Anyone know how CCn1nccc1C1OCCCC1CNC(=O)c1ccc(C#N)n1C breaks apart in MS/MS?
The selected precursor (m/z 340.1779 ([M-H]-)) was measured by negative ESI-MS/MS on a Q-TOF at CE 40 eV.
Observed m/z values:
| m/z | height % | annotation |
| ----- | ----- | ----- |
| 89.015 | 19 | C5HN2- |
| 90.023 | 24 | C5H2N2- |
| 103.030 | 4 | C6H3N2- |
| 105.046 | 100 | C6H5N2- |
CCS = 184.2
